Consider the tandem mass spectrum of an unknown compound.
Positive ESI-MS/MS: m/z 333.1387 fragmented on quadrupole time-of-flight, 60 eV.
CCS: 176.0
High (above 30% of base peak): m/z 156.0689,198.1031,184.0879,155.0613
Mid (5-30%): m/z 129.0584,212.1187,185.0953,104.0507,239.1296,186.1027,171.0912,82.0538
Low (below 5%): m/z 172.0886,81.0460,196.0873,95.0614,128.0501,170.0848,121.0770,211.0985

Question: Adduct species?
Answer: [M+H]+
Question: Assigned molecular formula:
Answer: C16H20N4O2S
Question: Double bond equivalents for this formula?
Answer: 9
Question: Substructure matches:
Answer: aniline nitrogen, sulfonamide, benzene ring, piperazine, pyrimidine
Question: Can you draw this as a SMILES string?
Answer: CCS(=O)(=O)N1CCN(c2ccnc(-c3ccccc3)n2)CC1
Question: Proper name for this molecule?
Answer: 4-[4-(ethanesulfonyl)piperazin-1-yl]-2-phenylpyrimidine
